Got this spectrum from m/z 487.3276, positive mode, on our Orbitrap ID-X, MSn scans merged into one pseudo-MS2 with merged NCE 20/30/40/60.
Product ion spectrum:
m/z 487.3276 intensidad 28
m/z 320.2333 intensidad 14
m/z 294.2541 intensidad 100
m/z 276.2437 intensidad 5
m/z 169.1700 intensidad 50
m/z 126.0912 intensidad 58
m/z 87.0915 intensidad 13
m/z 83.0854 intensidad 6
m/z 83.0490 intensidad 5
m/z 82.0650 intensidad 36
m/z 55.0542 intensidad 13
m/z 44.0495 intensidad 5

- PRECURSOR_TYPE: [M+H]+
- Which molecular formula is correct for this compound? C27H42N4O4
- SMILES: CCOC(=O)c1c(C)[nH]c(C(=O)N2CCC(CC(=O)N3CCN(C4CCCCC4)CC3)CC2)c1C
